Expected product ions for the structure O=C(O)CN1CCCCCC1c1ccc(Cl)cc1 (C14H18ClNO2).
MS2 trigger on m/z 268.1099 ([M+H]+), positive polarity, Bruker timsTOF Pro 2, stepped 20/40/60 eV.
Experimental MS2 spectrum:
81.0703, 3 <C6H9+>; 84.0808, 3 <C5H10N+>; 89.0392, 12 <C7H5+>; 90.0469, 2 <C7H6+>; 99.0003, 7; 115.0547, 44 <C9H7+>; 116.0628, 40 <C9H8+>; 125.0157, 100 <C7H6Cl+>; 128.0623, 3 <C10H8+>; 129.0706, 4 <C10H9+>; 149.0162, 6 <C9H6Cl+>; 151.0318, 18 <C9H8Cl+>; 163.0306, 3 <C10H8Cl+>; 193.0777, 3 <C12H14Cl+>; 222.1051, 23 <C13H17ClN+>; 268.1106, 55 <C14H19ClNO2+>
Collision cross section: 160.9
